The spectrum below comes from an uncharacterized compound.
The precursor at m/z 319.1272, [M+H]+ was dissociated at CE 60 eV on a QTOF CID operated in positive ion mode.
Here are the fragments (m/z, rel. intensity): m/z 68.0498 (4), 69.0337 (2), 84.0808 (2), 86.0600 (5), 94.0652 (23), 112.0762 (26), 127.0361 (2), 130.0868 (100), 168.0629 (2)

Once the [M+H]+ adduct is accounted for, M = 319.1272 - 1.0073 = 318.1199 Da.
Of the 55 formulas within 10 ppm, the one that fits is C14H17F3N2O3 (+2.5 ppm, RDBE 6).
With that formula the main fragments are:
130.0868 C6H12NO2+, loss of C8H6F3NO
112.0762 C6H10NO+, loss of C8H8F3NO2
94.0652 C6H8N+, loss of C8H10F3NO3
86.0600 C4H8NO+, loss of C10H10F3NO2
68.0498 C4H6N+, loss of C10H12F3NO3
Substructure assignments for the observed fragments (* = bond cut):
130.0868 *C(C)N1CC(O)C(O)C1
94.0652 *Nc1ccccc1*
Identified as CC(C(=O)Nc1ccccc1C(F)(F)F)N1CC(O)C(O)C1 (molecular formula C14H17F3N2O3).
The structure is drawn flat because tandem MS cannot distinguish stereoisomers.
